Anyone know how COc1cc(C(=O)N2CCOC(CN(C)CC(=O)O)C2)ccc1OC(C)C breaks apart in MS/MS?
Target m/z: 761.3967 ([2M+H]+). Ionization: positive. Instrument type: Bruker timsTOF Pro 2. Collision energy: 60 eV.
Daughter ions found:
        mz     Int. %
   250.112         18
   193.085         28
   151.039        100
Ion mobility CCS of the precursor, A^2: 283.0
